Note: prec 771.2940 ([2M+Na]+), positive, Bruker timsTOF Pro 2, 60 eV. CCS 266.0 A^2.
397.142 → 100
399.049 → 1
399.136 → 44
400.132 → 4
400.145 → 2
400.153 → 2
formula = C19H23ClN4O2
